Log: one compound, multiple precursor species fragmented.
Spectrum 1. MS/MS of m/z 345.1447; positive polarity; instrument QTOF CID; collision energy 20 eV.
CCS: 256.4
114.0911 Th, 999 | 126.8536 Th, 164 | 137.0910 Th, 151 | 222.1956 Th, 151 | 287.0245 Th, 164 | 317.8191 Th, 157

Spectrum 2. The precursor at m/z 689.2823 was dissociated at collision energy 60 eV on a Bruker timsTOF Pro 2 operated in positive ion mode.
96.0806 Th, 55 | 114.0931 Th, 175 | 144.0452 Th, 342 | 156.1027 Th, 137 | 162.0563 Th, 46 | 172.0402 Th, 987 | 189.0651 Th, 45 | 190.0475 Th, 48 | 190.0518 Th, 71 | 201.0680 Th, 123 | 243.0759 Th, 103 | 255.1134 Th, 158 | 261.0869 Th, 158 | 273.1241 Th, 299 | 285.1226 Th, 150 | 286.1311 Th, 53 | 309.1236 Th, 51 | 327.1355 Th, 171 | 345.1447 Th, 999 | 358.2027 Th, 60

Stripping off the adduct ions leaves 344.1374 from 345.1447 as [M+H]+, 344.1375 from 689.2823 as [2M+H]+.
{"formula": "C18H20N2O5", "fragments": "from the [M+H]+ precursor, 114.0911 C6H12NO+", "smiles": "O=C(O)CCN(CC1CCCO1)C(=O)c1cc2ccccc2c(=O)[nH]1"}
